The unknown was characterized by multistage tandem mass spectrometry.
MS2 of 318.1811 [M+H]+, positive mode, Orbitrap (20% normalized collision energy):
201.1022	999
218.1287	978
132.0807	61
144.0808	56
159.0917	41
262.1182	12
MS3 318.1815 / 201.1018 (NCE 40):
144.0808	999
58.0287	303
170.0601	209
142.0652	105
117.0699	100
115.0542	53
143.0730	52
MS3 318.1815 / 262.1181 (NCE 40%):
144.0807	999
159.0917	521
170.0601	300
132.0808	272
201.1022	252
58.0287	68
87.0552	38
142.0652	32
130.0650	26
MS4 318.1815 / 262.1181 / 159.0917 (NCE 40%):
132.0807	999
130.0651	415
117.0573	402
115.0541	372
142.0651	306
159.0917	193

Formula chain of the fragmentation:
C17H24N3O3+, minus C5H11NO2 gives C12H13N2O+
C17H24N3O3+, minus C4H8 gives C13H16N3O3+, minus C3H5NO3 gives C10H11N2+
FORMULA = C17H23N3O3
SMILES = CNC(=O)C(Cc1c[nH]c2ccccc12)NC(=O)OC(C)(C)C
NAME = Tert-butyl N-[2-(1H-indol-3-yl)-1-(methylcarbamoyl)ethyl]carbamate
